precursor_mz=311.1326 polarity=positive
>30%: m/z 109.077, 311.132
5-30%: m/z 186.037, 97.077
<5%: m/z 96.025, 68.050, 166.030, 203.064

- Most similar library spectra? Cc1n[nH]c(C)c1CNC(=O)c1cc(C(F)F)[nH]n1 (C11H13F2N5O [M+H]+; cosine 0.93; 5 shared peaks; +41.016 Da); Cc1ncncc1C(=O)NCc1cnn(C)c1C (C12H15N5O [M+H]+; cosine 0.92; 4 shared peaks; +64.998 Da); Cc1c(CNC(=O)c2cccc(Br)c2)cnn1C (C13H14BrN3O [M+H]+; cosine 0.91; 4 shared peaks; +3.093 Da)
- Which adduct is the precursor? [M+H]+
- Give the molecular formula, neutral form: C14H16F2N4O2
- Report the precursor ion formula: C14H17F2N4O2+
- Product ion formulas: 186.037 C8H6F2NO2+; 109.077 C6H9N2+; 97.077 C5H9N2+; 68.050 C4H6N+
- SMILES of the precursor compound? O(CC(F)F)c1ncccc1C(=O)NCc1c(C)n[nH]c1C
- MS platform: Bruker timsTOF Pro 2
- Which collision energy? stepped 20/40/60 eV
- Collision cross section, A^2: 171.2
